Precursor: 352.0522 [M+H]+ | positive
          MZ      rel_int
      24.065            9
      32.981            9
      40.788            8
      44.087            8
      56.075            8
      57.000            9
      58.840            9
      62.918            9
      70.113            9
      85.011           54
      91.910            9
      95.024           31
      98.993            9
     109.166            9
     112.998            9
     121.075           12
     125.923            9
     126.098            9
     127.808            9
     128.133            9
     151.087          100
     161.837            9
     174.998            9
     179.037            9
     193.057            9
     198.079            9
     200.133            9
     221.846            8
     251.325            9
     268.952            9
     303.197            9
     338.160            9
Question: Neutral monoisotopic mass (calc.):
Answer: 351.0444
Question: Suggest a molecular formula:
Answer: C15H14ClN3O3S
Question: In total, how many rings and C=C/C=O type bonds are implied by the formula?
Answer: 10
Question: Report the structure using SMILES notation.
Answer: COCc1cccc(NS(=O)(=O)c2c[nH]c3ncc(Cl)cc23)c1
Question: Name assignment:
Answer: 5-chloro-N-[3-(methoxymethyl)phenyl]-1H-pyrrolo[2,3-b]pyridine-3-sulfonamide
Question: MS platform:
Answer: Bruker timsTOF Pro 2
Question: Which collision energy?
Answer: 60 eV
Question: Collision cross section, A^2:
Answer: 247.0
